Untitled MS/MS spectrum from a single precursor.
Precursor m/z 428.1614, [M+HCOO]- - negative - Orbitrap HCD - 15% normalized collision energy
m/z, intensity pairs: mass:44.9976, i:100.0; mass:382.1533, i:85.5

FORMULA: C24H21N3O2
SMILES: Cc1cc(NC(=O)c2cccn(Cc3ccccc3C)c2=O)c2ccccc2n1
